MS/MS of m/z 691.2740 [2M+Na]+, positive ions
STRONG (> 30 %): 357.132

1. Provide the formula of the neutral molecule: C19H18N4O2
2. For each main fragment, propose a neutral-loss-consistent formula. 357.132 C19H18N4NaO2+
3. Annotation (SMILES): O=C(NCc1nncn1-c1ccccc1)C1CCOc2ccccc21
4. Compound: N-[(4-phenyl-4H-1,2,4-triazol-3-yl)methyl]-3,4-dihydro-2H-1-benzopyran-4-carboxamide
5. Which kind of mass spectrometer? Bruker timsTOF Pro 2
6. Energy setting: 60 eV
7. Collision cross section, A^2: 260.5
